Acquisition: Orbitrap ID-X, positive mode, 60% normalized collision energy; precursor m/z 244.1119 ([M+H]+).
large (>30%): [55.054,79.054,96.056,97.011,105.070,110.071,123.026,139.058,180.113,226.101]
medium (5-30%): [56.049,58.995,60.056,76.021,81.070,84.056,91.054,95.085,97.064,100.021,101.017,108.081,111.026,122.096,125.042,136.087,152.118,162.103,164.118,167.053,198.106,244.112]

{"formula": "C10H17N3O2S", "smiles": "C(CCCC1SCC2NC(N)=NC21)C(=O)O"}
